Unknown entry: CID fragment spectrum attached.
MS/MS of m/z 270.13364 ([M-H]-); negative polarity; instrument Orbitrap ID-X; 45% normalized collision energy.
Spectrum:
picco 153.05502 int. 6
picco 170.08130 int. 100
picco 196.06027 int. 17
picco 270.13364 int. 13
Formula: C13H21NO5
Smiles: CC(C)(C)OC(=O)N1C2CCC(C(O)C2)C1C(=O)O
